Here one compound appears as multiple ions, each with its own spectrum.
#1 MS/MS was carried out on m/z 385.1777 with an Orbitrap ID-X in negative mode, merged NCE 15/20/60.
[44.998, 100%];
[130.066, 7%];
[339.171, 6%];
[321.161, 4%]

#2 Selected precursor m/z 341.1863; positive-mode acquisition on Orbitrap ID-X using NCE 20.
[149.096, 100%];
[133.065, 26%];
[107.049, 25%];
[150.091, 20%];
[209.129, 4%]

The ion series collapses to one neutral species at 340.1795 from 385.1777 as [M+HCOO]-; 340.1790 from 341.1863 as [M+H]+.
1. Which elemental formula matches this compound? C20H24N2O3
2. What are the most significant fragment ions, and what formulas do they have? from the [M+H]+ precursor, 209.129 C11H17N2O2+; 150.091 C9H12NO+; 149.096 C10H13O+; 133.065 C9H9O+; 107.049 C7H7O+
3. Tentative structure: c1ccc2c(c1)C(NC(=O)NCc1ccccc1OC(C)C)C(O)C2
